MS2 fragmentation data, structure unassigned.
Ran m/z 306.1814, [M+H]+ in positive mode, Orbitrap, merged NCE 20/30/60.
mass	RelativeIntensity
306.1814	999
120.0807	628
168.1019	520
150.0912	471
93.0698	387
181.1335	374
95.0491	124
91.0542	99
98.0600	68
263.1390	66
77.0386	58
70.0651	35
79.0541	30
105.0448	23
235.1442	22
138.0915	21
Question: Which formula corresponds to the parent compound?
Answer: C16H23N3O3
Question: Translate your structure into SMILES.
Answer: COc1c(C)cnc(CN(C)C(=O)C2CC(=O)N(C)C2)c1C
